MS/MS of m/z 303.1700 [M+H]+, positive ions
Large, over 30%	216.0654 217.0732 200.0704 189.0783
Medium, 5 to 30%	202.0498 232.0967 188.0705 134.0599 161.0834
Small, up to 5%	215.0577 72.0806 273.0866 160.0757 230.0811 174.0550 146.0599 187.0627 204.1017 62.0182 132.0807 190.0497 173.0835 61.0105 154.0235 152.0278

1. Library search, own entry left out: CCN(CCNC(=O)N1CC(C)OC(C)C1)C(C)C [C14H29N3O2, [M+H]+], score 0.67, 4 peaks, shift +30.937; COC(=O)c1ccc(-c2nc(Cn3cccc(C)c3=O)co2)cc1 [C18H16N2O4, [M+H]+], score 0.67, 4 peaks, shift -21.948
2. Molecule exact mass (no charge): 302.1630
3. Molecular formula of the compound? C17H22N2O3
4. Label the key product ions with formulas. 217.0732 C12H11NO3+; 216.0654 C12H10NO3+; 202.0498 C11H8NO3+; 200.0704 C12H10NO2+; 189.0783 C11H11NO2+
5. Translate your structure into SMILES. COc1ccc(OC)c2c(=O)c(CN3CCCC3)c(C)[nH]c12
6. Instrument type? Orbitrap ID-X
7. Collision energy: NCE 60
